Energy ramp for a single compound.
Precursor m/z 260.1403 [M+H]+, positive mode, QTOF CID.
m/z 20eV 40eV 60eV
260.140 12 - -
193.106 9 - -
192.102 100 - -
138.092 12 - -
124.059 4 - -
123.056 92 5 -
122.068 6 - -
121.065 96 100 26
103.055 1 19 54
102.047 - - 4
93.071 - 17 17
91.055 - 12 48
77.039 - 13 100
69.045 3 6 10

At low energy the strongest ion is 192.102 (C11H14NO2+), but at high energy 77.039 (C6H5+) outgrows it.
1. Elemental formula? C14H17N3O2
2. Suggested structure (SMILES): O=C(CCn1cccn1)NCCc1ccc(O)cc1
